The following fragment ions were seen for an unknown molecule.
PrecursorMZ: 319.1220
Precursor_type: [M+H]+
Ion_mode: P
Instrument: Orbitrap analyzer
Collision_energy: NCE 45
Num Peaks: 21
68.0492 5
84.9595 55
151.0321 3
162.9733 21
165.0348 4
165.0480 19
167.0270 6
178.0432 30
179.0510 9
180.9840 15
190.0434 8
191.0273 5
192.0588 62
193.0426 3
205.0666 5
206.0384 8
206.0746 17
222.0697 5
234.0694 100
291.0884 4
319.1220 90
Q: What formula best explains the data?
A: C15H18N4O2S
Q: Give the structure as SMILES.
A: Cc1csc2c(N3CCOC(C(=O)NC4CC4)C3)ncnc12
Q: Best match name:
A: N-cyclopropyl-4-{7-methylthieno[3,2-d]pyrimidin-4-yl}morpholine-2-carboxamide
